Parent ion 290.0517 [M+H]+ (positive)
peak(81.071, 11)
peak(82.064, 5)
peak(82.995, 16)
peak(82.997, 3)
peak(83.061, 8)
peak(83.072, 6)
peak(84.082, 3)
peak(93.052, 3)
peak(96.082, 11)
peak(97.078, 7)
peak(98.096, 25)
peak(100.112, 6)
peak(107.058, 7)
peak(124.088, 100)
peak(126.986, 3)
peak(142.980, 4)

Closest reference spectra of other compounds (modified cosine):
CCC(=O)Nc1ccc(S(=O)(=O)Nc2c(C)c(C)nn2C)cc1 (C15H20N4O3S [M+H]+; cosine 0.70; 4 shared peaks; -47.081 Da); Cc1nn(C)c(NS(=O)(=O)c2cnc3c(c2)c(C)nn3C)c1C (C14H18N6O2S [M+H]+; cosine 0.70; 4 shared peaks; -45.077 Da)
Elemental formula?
C11H15NO4S2
Ion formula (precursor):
C11H16NO4S2+
Annotation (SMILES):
CC1(C)CCN(S(=O)(=O)c2csc(C(=O)O)c2)C1
Instrument:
Bruker timsTOF Pro 2
CE:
60 eV
Collision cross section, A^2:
162.1
